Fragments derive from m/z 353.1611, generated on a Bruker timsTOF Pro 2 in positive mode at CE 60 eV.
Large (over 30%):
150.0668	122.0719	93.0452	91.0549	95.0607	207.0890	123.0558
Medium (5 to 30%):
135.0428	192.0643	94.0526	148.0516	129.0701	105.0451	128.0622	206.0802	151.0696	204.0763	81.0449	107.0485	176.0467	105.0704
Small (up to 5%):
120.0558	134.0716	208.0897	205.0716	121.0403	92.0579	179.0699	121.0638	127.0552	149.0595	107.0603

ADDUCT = [M+H]+
FORMULA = C19H20N4O3
SMILES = Cn1c(=O)c2cc(NC(=O)CCCc3ccccc3)cnc2n(C)c1=O
